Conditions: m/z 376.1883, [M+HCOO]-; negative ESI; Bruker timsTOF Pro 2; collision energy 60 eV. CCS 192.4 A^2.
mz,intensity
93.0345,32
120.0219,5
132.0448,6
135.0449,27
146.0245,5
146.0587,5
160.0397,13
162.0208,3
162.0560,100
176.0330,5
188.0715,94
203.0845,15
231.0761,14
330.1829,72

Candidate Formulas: C18H25N3O3 (+1.5 ppm), C15H29N3O3S (-8.7 ppm), C14H21N9O (+9.6 ppm); 23 CHNOPSFCl formulas within 10 ppm
Formula: C18H25N3O3
Fragments: 330.1829 C18H24N3O3-; 188.0715 C11H10NO2-; 162.0560 C9H8NO2-
Rdbe: 8
Name: 3-[4-(4-methylpiperidine-1-carbonyl)piperazine-1-carbonyl]phenol
Smiles: CC1CCN(C(=O)N2CCN(C(=O)c3cccc(O)c3)CC2)CC1
